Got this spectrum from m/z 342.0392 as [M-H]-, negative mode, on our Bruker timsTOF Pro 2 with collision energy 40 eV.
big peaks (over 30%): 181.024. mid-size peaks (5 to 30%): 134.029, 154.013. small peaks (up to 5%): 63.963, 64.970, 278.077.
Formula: C13H14FN3O3S2
Groups: urea; benzene ring; thiazole; aryl fluoride
Smiles: S1(=O)(=O)CCN(C(=O)Nc2nc3cc(F)c(C)cc3s2)CC1
